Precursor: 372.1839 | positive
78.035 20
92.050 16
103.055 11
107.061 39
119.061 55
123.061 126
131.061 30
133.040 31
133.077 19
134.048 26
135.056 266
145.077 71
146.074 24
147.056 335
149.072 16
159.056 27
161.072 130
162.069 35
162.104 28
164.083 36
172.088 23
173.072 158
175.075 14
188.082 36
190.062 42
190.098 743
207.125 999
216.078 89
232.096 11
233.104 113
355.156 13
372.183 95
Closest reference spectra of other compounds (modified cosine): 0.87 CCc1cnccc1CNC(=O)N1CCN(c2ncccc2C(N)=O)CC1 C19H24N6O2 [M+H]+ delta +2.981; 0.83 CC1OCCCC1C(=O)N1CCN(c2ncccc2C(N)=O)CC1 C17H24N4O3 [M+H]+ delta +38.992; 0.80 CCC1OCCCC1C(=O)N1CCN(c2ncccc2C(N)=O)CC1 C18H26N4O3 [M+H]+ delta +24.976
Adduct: [M+H]+
What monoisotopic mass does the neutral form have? 371.1758
What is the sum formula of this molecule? C19H22FN5O2
What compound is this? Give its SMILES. c1(C)ccc(CNC(=O)N2CCN(c3ncccc3C(N)=O)CC2)cc1F
MS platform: Bruker timsTOF Pro 2
Collision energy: 20/40/60 eV combined
CCS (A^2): 188.5
